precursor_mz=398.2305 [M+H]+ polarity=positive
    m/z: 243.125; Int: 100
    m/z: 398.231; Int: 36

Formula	C20H27N7O2
Precursor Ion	C20H28N7O2+
Fragments	243.125 C13H15N4O+
Smiles	CC(C)c1nn(-c2nc(C)cc(C)n2)cc1C(=O)N1CCC2C(C1)NC(=O)N2C
Instrument	Bruker timsTOF Pro 2
Collision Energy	20 eV
Ccs	198.0
